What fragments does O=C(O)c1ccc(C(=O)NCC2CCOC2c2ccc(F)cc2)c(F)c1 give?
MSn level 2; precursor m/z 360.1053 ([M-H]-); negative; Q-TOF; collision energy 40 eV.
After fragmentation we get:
- + (<5%): 123.0248	131.0366	266.0974
- ++ (5-30%): 89.0271	95.0304	132.0447	296.1096
- +++ (>30%): 117.0220
CCS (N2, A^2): 194.5
